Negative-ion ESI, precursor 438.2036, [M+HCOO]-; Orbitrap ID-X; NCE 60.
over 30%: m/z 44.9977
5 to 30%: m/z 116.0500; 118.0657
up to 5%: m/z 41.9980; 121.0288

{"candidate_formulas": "C23H27N3O3 (+0.4 ppm), C21H29F2N3S (+0.9 ppm), C16H27N9OS (-1.3 ppm), C17H33Cl2N5O (-2.1 ppm), C22H32ClNO3 (-4.3 ppm); 32 CHNOPSFCl formulas within 5 ppm", "formula": "C23H27N3O3", "fragments": "118.0657 C8H8N-, 116.0500 C8H6N-", "rdbe": "12", "smiles": "CC(C(=O)NCc1ccc(C(=O)N2CCOCC2)cc1)N1CCc2ccccc21"}
